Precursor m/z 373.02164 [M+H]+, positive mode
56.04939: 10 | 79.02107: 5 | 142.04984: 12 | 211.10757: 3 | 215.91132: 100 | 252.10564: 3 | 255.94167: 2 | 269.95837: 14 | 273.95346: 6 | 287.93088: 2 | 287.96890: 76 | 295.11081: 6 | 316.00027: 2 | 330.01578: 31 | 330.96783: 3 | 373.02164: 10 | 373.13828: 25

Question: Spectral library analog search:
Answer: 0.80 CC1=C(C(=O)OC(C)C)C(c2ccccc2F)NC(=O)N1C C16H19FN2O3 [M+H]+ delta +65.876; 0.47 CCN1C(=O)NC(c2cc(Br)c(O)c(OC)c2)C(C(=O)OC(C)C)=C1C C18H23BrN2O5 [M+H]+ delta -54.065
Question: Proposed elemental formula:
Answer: C14H17BrN2O3S
Question: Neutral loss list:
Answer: CHNO (isocyanic acid) to 330.01578
Question: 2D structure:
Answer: CC1=C(C(=O)OC(C)C)C(c2ccc(Br)s2)NC(=O)N1C
Question: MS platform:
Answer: Orbitrap ID-X
Question: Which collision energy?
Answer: NCE 20%
